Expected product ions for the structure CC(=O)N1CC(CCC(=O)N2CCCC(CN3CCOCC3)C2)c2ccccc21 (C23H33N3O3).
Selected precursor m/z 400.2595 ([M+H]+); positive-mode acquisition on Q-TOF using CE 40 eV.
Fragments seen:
98.097: 471 <C6H12N+>; 100.076: 346 <C5H10NO+>; 130.066: 999 <C9H8N+>; 142.123: 23 <C8H16NO+>; 154.123: 31 <C9H16NO+>; 156.081: 29 <C11H10N+>; 172.076: 273 <C11H10NO+>; 174.092: 580 <C11H12NO+>; 185.165: 694 <C10H21N2O+>; 198.092: 23 <C13H12NO+>; 216.102: 161 <C13H14NO2+>; 271.181: 21 <C17H23N2O+>; 313.193: 55 <C19H25N2O2+>; 358.250: 332 <C21H32N3O2+>; 400.261: 769 <C23H34N3O3+>
